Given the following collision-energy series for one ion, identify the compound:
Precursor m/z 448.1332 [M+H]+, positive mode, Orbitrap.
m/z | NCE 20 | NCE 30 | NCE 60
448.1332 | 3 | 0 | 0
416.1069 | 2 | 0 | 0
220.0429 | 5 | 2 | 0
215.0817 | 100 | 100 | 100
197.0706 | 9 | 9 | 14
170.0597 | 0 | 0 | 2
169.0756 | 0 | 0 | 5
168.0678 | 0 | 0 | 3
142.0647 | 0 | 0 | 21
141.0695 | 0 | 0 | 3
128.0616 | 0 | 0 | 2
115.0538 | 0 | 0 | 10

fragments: 197.0706 C12H9N2O+
formula: C24H21N3O4S
smiles: CCOc1c(C(=O)OC)sc2ccc(NC(=O)c3[nH]nc4c3CCc3ccccc3-4)cc12
name: METHYL 5-{1H,4H,5H-BENZO[G]INDAZOLE-3-AMIDO}-3-ETHOXY-1-BENZOTHIOPHENE-2-CARBOXYLATE
